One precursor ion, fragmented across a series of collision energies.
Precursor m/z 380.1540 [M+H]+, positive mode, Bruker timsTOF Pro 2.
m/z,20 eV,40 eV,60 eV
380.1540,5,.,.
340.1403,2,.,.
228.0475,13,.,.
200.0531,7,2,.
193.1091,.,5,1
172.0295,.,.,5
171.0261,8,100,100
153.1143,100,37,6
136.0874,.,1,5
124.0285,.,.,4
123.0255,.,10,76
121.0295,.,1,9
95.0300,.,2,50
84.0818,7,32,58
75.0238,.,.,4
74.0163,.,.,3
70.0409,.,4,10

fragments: 228.0475 C10H8F2NO3+, 171.0261 C8H5F2O2+, 84.0818 C5H10N+
formula: C17H19F2N5O3
smiles: C1CCCC(c2nc[nH]n2)N1C(=O)CNC(=O)c1ccccc1OC(F)F
name: 2-(difluoromethoxy)-N-{2-oxo-2-[2-(1H-1,2,4-triazol-3-yl)piperidin-1-yl]ethyl}benzamide
